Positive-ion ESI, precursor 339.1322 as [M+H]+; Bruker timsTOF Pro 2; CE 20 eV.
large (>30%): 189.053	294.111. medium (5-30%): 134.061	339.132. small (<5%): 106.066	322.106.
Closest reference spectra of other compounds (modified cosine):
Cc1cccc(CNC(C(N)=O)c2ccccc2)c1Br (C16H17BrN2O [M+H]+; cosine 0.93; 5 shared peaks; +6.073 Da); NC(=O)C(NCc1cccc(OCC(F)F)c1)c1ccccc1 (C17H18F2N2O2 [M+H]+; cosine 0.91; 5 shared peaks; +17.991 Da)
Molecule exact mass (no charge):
338.1242
MolecularFormula:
C17H17F3N2O2
Inferred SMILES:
c1cccc(C(NCc2cccc(OCC(F)(F)F)c2)C(N)=O)c1
Name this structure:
2-phenyl-2-({[3-(2,2,2-trifluoroethoxy)phenyl]methyl}amino)acetamide
